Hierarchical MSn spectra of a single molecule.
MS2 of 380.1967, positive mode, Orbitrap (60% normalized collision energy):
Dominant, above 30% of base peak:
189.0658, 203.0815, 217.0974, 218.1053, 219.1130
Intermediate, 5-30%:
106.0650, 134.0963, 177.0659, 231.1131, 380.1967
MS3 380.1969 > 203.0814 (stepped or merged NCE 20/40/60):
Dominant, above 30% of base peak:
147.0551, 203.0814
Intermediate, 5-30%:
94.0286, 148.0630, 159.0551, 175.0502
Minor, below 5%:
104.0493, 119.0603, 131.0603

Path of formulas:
C22H26N3O3+ -(C11H15NO)-> C11H11N2O2+
adduct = [M+H]+
formula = C22H25N3O3
smiles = CCc1ccc(NC(=O)Cn2c(C(C)C)nc3cc4c(cc32)OCCO4)cc1
